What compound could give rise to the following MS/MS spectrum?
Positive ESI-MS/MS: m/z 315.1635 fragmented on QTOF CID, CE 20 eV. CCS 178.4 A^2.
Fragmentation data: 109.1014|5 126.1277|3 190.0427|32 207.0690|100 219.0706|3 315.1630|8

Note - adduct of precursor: [M+H-H2O]+. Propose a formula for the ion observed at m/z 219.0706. C7H9F2N4O2+. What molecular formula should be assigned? C14H22F2N4O3. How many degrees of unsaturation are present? 5. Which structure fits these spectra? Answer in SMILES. Cn1nc(NC(=O)NCC2(O)CCCCCC2)cc1OC(F)F.
